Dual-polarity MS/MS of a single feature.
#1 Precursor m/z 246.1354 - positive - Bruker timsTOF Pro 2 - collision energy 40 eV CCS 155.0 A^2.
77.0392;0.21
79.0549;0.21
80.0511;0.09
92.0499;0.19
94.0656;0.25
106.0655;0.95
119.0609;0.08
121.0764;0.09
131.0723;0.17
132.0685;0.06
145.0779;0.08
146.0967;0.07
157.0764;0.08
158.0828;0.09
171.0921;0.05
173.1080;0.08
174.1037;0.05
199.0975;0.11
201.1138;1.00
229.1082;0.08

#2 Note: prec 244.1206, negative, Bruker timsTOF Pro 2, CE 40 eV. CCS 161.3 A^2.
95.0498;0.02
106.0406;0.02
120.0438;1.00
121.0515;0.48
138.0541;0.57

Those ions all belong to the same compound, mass 245.1281 from 246.1354 as [M+H]+, 245.1279 from 244.1206 as [M-H]-.
FORMULA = C12H15N5O
FRAGMENTS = from the [M-H]- precursor, 138.0541 C5H6N4O-, 121.0515 C5H5N4-
SMILES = Cc1ccc(CNc2[nH]nc(C)c2C(N)=O)nc1
